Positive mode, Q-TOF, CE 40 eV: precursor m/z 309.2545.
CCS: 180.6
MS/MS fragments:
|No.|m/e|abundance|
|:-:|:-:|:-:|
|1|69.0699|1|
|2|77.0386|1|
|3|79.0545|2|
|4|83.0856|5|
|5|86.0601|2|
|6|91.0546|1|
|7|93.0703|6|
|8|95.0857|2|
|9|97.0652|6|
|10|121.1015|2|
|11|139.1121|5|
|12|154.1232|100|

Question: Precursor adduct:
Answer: [M+H]+
Question: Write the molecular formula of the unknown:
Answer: C18H32N2O2
Question: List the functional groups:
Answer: amide, secondary amine
Question: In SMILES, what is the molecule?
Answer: CC1(C)C(NCCNC(=O)CC2CCCC2)C2CCCOC21
